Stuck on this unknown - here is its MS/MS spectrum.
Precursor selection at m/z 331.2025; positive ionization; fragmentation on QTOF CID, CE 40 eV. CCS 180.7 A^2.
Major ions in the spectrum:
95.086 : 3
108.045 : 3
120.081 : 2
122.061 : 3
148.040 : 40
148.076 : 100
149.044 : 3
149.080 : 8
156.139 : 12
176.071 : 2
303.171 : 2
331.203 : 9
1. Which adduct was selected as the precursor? [M+H]+
2. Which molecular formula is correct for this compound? C19H26N2O3
3. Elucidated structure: O=C(C1CCOC1c1ccncc1)N1CCOCC(C2CCC2)C1
